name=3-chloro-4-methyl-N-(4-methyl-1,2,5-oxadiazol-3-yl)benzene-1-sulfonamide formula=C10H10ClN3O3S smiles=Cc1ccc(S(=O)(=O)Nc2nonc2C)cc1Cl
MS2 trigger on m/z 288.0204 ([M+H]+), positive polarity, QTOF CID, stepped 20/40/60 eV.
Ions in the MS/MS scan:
medium (5 to 30%):
90.046 99.000 230.998 288.020 153.023
tall (over 30%):
125.016 188.978 89.038
Ion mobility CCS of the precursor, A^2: 159.8
